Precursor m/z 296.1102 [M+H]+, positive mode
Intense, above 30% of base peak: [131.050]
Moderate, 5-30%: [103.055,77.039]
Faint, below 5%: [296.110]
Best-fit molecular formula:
C15H15F2NO3
Which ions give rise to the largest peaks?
131.050 C9H7O+; 103.055 C8H7+; 77.039 C3H6FO+
Calculate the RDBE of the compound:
8
Resolved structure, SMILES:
O=C(O)C1CCN(Cc2coc3ccccc23)CC1(F)F
Which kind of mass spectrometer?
Bruker timsTOF Pro 2
Energy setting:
stepped 20/40/60 eV
CCS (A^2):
162.6
